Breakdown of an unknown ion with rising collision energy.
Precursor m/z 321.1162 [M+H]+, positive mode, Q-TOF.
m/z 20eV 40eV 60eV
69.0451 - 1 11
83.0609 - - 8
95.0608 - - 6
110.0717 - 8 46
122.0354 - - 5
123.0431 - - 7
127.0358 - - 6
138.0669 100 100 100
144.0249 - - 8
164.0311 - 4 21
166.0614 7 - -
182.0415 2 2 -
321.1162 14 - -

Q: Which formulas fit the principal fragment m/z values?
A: 164.0311 C9H4F2N+; 110.0717 C5H8N3+; 69.0451 C3H5N2+
Q: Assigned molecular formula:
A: C15H14F2N4O2
Q: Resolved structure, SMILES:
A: Cc1cc(NC(=O)C(=O)N2CCc3c(F)cc(F)cc32)nn1C
